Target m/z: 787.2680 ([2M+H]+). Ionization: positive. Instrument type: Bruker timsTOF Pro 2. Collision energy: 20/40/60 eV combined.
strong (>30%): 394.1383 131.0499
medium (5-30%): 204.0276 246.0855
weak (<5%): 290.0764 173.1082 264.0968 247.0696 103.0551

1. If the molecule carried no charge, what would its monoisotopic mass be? 393.1300
2. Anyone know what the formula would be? C19H18F3N3O3
3. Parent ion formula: C38H37F6N6O6+
4. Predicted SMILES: O=C1CC(c2ccccc2)N(C(=O)c2ccc(OCC(F)(F)F)nc2)CCN1
